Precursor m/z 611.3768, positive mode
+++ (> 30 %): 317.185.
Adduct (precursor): [2M+Na]+. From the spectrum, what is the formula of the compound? C16H26N2O3. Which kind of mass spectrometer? Bruker timsTOF Pro 2. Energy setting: 20 eV. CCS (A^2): 253.6.
